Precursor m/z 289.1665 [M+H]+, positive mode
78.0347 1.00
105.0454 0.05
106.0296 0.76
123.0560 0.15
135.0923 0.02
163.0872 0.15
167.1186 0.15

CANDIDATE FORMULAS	C10H23F3N4S (-1.1 ppm), C15H20N4O2 (+2.1 ppm), C13H25N2O3P (-3.7 ppm), C15H28OS2 (+3.7 ppm); 15 CHNOPSFCl formulas within 10 ppm
FORMULA	C15H20N4O2
SMILES	CC(C)(C)c1nc(C(C)(C)NC(=O)c2ccccn2)no1
INSTRUMENT	Bruker timsTOF Pro 2
COLLISION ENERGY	40 eV
CCS	169.7
